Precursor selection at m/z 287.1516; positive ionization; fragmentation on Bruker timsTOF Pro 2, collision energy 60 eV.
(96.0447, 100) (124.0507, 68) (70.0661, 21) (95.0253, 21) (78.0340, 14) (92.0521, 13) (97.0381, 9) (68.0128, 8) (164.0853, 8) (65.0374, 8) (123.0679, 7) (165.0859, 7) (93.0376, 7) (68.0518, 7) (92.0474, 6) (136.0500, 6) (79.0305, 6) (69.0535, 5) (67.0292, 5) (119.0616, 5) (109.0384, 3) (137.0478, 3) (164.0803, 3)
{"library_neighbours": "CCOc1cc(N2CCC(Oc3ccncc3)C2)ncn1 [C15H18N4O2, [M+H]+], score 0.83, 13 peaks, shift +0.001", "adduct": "[M+H]+", "candidate_formulas": "C15H18N4O2 (+4.7 ppm), C10H19ClN8 (+7.7 ppm), C10H16F2N8 (-8.0 ppm); 22 CHNOPSFCl formulas within 10 ppm", "formula": "C15H18N4O2", "groups": "pyridine, pyrrolidine, pyrimidine", "smiles": "CCOc1cc(N2CCC(Oc3cccnc3)C2)ncn1"}
